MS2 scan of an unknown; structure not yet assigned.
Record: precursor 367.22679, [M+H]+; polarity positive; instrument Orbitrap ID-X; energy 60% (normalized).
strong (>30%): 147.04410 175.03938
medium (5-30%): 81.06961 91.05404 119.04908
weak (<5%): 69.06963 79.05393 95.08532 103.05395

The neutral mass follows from [M+H]+ as 367.22679 - 1.0073 = 366.2195 Da.
Accurate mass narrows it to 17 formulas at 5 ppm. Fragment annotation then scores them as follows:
C24H30O3 +0.1 ppm, 100%
C22H32F2S +0.6 ppm, 71%
C17H30N6OS -1.8 ppm, 100%
Parsimony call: C24H30O3 (+0.1 ppm, RDBE 10) beats C17H30N6OS, which covers the fragments equally but needs more heteroatom kinds.
Major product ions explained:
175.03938 C10H7O3+, loss of C14H24
147.04410 C9H7O2+, loss of C15H24O
119.04908 C8H7O+, loss of C16H24O2
91.05404 C7H7+, loss of C17H24O3; benzyl/tropylium
81.06961 C6H9+, loss of C18H22O3
The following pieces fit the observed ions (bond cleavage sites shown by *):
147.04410 *c1ccc2ccc(=O)oc2c1*
81.06961 *CCC=C(C)C
NP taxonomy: Shikimates and Phenylpropanoids / Coumarins
On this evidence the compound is O-geranylosthenol (C24H30O3), SMILES CC(C)=CCCC(C)=CCOc1ccc2ccc(=O)oc2c1CC=C(C)C.
WARNING: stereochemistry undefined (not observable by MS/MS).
